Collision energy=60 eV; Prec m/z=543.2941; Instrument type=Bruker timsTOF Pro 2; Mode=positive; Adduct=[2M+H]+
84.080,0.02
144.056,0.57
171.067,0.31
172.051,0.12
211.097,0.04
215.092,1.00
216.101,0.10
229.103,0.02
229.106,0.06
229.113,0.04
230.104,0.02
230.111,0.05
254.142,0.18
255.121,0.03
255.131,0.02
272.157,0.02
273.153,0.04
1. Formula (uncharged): C14H17N5O
2. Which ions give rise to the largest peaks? 254.142 C14H16N5+; 229.106 C12H13N4O+; 215.092 C11H11N4O+; 211.097 C12H11N4+; 172.051 C9H6N3O+; 171.067 C9H7N4+; 144.056 C8H6N3+
3. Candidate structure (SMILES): CC1CN(C(=O)c2cc(-n3cccn3)ccn2)CCN1
